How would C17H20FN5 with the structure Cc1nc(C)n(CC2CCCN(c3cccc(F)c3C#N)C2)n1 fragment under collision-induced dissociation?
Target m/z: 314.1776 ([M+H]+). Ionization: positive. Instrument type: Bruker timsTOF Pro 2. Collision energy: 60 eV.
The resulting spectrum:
95.0302 / 11 [C6H4F+]
121.0329 / 13 [C7H4FN+]
122.0408 / 24 [C7H5FN+]
134.0412 / 9 [C8H5FN+]
135.0499 / 12 [C8H6FN+]
136.0563 / 10 [C8H7FN+]
146.0408 / 12 [C9H5FN+]
147.0370 / 20 [C8H4FN2+]
149.0517 / 26 [C8H6FN2+]
163.0675 / 100 [C9H8FN2+]
185.0644 / 17 [C12H8FN+]
CCS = 170.1
